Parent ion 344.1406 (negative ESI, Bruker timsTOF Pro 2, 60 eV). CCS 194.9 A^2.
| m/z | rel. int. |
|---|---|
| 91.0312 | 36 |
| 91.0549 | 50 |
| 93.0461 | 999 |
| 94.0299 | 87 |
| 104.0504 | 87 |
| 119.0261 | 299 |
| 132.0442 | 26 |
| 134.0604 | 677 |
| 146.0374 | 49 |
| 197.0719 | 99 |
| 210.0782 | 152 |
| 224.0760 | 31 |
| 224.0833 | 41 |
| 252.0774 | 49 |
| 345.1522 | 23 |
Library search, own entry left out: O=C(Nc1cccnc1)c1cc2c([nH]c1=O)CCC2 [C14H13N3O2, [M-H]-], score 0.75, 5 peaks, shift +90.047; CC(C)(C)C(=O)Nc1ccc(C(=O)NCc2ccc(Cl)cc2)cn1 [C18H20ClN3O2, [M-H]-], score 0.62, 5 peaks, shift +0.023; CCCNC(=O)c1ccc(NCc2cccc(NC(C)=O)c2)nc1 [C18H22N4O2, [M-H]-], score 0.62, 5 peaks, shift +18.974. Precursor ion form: [M-H]-. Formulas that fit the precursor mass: C21H19N3O2 (+0.4 ppm), C11H17F2N9O2 (+1.6 ppm), C16H20ClN7 (+2.9 ppm), C9H25FN7O2PS (-9.7 ppm); 58 CHNOPSFCl formulas within 10 ppm. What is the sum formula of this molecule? C21H19N3O2. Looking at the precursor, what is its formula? C21H18N3O2-. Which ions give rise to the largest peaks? 210.0782 C13H10N2O-; 197.0719 C12H9N2O-; 134.0604 C8H8NO-; 119.0261 C6H3N2O-; 93.0461 C5H5N2-. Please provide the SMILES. Cc1ccccc1C(=O)NCc1cccc(C(=O)Nc2ccncc2)c1.
